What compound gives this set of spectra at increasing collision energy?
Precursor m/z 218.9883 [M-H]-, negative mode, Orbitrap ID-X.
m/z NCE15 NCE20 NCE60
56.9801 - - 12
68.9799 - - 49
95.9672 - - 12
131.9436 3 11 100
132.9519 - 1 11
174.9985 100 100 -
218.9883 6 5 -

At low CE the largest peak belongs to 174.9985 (C7H8ClOS-); by high CE, 131.9436 (C4HClOS-) is largest.
formula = C8H9ClO3S
smiles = CC(C)Oc1cc(C(=O)O)sc1Cl
name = 5-Chloro-4-isopropoxythiophene-2-carboxylic acid
